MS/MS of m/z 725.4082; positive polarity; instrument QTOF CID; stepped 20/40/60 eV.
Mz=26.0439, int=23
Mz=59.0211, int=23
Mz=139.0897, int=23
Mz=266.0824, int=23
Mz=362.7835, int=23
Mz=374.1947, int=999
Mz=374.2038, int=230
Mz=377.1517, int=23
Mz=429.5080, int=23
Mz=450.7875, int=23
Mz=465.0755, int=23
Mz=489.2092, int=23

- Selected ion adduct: [2M+Na]+
- Composition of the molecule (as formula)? C19H30ClN3O
- Calculate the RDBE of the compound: 6
- What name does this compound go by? 1-[1-(4-chlorophenyl)propyl]-3-[1-(2-methylpropyl)piperidin-4-yl]urea
- Proposed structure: CCC(NC(=O)NC1CCN(CC(C)C)CC1)c1ccc(Cl)cc1
